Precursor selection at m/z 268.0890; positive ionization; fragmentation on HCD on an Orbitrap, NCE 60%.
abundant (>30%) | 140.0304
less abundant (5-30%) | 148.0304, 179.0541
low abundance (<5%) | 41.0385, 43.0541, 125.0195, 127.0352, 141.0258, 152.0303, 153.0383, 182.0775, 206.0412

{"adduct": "[M+H]+", "fragments": "43.0541 C3H7+, 41.0385 C3H5+", "formula": "C12H11F2N3O2", "groups": "carboxylic acid; benzene ring; aryl fluoride", "name": "1-(2,4-difluorophenyl)-5-(propan-2-yl)-1H-1,2,3-triazole-4-carboxylic acid", "smiles": "CC(C)c1c(C(=O)O)nnn1-c1ccc(F)cc1F"}
